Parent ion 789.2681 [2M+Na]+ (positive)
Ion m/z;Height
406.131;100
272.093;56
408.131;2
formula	C18H25NO6S
fragments	272.093 C10H19NNaO4S+
smiles	Cc1ccc(O)c(C(=O)OCC(=O)N(CC(C)C)C2CCS(=O)(=O)C2)c1
instrument	Bruker timsTOF Pro 2
collision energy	40 eV
ccs	259.1
